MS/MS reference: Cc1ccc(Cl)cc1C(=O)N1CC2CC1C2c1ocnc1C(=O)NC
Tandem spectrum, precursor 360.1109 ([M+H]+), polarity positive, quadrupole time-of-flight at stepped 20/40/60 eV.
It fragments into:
89.039	56	C7H5+
99.000	36
125.016	584	C7H6Cl+
134.025	31	C7H4NO2+
151.087	30	C8H11N2O+
153.011	999	C8H6ClO+
165.066	96	C8H9N2O2+
360.111	124	C18H19ClN3O3+
CCS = 175.2
